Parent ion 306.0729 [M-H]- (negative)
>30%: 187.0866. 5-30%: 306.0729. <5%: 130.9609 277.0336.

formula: C14H17N3OS2
smiles: CCSc1nnc(NC(=O)C(CC)c2ccccc2)s1
instrument: Orbitrap ID-X
collision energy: 30% (normalized)
